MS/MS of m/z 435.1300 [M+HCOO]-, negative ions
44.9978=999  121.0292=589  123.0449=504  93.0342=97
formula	C20H22O8
fragments	123.0449 C7H7O2-; 121.0292 C7H5O2-; 93.0342 C6H5O-; 44.9978 CHO2-
class	Organooxygen compounds / Carbohydrates and carbohydrate conjugates
smiles	O=C(OCC1OC(Oc2ccccc2CO)C(O)C(O)C1O)c1ccccc1
name	Populin
main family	Salicaceae
instrument	Orbitrap ID-X
collision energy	NCE 60%
